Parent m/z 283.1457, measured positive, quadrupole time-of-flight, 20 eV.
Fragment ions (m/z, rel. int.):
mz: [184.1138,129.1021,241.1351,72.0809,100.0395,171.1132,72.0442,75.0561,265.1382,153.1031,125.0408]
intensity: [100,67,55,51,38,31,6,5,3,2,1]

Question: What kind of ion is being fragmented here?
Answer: [M+H]+
Question: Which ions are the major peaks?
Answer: 241.1351 C12H18FN2O2+; 184.1138 C10H15FNO+; 129.1021 C6H13N2O+; 100.0395 C4H6NO2+; 72.0809 C4H10N+
Question: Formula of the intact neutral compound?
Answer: C14H19FN2O3
Question: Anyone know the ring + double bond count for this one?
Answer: 6
Question: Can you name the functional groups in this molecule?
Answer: amide, benzene ring, aryl fluoride
Question: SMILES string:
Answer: CCC(CNC(=O)CNC(C)=O)Oc1cccc(F)c1
